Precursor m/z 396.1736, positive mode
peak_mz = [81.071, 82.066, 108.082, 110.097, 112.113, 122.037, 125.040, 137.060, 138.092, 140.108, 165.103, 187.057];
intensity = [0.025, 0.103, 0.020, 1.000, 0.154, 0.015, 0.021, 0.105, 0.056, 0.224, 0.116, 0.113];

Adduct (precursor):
[M+H]+
Which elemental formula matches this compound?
C19H23F2N3O4
Groups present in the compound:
methoxy; tertiary amine; benzene ring; piperidine; morpholine
Record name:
5-{[3-(difluoromethoxy)-4-methoxyphenyl]methyl}-3-{octahydropyrido[2,1-c][1,4]oxazin-3-yl}-1,2,4-oxadiazole
Which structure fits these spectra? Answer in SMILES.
COc1ccc(Cc2nc(C3CN4CCCCC4CO3)no2)cc1OC(F)F
Instrument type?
Bruker timsTOF Pro 2
Collision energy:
60 eV
Collision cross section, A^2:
194.7
